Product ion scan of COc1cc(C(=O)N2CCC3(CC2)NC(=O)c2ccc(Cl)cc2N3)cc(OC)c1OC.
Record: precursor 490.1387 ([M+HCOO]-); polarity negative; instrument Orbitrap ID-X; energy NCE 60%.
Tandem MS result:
(205.0173,100) "C10H6ClN2O-"
(221.0488,67) "C11H10ClN2O-"
(233.0487,65) "C12H10ClN2O-"
(41.9984,52) "CNO-"
(210.0772,41) "C10H12NO4-"
(216.0222,17) "C12H7ClNO-"
(193.0173,17) "C9H6ClN2O-"
(204.0222,16) "C11H7ClNO-"
(190.0429,11) "C11H9ClN-"
(217.0300,10)
(206.0377,7) "C11H9ClNO-"
(215.0380,7) "C12H8ClN2-"
